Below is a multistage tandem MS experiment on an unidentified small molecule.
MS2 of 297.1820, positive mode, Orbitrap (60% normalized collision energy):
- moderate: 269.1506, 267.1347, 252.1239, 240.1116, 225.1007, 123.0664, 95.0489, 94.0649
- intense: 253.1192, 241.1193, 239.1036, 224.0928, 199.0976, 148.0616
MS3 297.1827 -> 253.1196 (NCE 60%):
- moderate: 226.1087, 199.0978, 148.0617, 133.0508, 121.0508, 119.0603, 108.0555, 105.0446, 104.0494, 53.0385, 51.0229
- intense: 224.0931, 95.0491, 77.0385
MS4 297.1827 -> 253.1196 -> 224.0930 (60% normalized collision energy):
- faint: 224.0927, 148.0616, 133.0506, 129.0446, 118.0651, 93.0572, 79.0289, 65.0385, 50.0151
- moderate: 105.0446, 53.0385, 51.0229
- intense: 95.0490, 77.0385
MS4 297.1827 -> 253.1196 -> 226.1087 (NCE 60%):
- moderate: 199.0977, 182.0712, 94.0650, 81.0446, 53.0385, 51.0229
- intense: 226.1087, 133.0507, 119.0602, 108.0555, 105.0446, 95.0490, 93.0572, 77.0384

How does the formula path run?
C16H21N6+ -(C3H8)-> C13H13N6+ -(CH3N)-> C12H10N5+
C16H21N6+ -(C3H8)-> C13H13N6+ -(CHN)-> C12H12N5+
Adduct: [M+H]+
Formula: C16H20N6
Name: N~6~,N~6~-diethyl-1-methyl-N~4~-phenyl-1H-pyrazolo(3,4-d)pyrimidine-4,6-diamine
Smiles: CCN(CC)c1nc(Nc2ccccc2)c2cnn(C)c2n1
